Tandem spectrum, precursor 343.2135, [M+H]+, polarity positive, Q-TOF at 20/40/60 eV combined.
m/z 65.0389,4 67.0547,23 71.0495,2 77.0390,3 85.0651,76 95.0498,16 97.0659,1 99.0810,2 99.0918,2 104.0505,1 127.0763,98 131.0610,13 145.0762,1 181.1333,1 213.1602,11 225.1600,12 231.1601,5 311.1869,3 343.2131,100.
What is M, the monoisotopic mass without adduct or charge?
342.2056
Formula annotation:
C19H26N4O2
Key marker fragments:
77.0390 = phenyl
Which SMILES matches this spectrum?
COCCC1(C(=O)N2CCN(Cc3nc4ccccc4[nH]3)CC2)CC1
